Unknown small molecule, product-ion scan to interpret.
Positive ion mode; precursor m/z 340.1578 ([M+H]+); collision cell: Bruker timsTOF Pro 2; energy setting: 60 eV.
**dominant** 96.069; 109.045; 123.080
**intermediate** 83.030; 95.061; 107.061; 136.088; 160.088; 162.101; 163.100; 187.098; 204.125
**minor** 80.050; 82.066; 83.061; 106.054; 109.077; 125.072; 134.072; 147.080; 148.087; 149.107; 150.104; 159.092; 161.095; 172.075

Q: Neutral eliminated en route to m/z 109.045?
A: C11H13N5O
Q: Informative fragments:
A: 109.045 = fluorobenzyl
Q: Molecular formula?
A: C18H18FN5O
Q: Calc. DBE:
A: 12
Q: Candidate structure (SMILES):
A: Cc1cc(C)nc(-n2nc(C)cc2NC(=O)Cc2cccc(F)c2)n1
